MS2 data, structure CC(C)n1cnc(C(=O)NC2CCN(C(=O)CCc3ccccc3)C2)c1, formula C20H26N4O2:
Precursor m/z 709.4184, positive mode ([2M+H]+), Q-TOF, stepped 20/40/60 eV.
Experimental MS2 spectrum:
**tall (30-100%)** 355.214	223.156
**medium (5-30%)** 137.072	206.128
**short (0-5%)** 70.066	177.115	95.026
CCS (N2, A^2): 261.2
